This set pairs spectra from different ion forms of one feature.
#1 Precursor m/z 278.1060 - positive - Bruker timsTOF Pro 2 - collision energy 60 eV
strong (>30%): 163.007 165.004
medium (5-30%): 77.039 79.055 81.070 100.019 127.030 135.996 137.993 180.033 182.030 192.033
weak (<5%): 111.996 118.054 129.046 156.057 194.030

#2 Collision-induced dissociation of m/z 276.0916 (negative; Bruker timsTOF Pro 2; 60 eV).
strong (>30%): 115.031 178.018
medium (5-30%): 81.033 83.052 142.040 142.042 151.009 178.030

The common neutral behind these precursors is 277.0987 from 278.1060 as [M+H]+, 277.0989 from 276.0916 as [M-H]-.
formula	C14H16ClN3O
fragments	from the [M-H]- precursor, 178.018 C8H5ClN3-, 142.040 C8H4N3-, 83.052 C5H7O-, 81.033 C5H5O-
smiles	OC1CCCC1CNc1ccc2cc(Cl)cnc2n1
